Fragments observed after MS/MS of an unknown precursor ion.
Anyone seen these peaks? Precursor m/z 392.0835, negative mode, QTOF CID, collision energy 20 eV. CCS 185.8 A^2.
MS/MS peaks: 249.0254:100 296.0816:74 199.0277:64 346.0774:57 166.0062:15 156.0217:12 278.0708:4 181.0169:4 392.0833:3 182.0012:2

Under [M+HCOO]-, neutral M equals 392.0835 - 44.9982 = 347.0853 Da.
Taking C14H16ClF2N3O3 from the 84 candidates at 10 ppm (+1.4 ppm error, RDBE 7).
Peak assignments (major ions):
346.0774 C14H15ClF2N3O3-, loss of formic acid from the adduct (CH2O2)
249.0254 C9H8ClF2N2O2-, loss of C6H9NO3
199.0277 C8H8ClN2O2-, loss of C7H9F2NO3
181.0169 C8H6ClN2O-, loss of C7H11F2NO4
166.0062 C8H5ClNO-, loss of C7H12F2N2O4
Annotated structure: 1-{[5-chloro-2-(difluoromethoxy)phenyl]methyl}-3-[(3S)-1-methyl-5-oxopyrrolidin-3-yl]urea (C14H16ClF2N3O3), CN1CC(NC(=O)NCc2cc(Cl)ccc2OC(F)F)CC1=O
